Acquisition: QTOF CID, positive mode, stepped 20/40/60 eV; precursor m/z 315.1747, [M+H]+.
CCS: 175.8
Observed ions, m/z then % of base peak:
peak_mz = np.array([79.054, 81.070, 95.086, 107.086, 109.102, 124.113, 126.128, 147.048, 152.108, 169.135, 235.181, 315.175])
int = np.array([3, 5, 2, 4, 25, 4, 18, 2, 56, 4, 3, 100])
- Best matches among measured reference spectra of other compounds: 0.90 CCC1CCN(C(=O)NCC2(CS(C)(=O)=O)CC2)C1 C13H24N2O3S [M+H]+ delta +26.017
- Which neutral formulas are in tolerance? C15H26N2O3S (+3.2 ppm), C13H28FO5P (+5.0 ppm), C10H27ClN6OS (+5.9 ppm), C12H24F2N2O5 (+6.7 ppm), C8H23FN8O2S (+8.1 ppm); 32 CHNOPSFCl formulas within 10 ppm
- what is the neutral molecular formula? C15H26N2O3S
- Ion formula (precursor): C15H27N2O3S+
- Hydrogen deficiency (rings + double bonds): 4
- 2D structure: CS(=O)(=O)CC1(CNC(=O)N2CCC3(CCCC3)C2)CC1
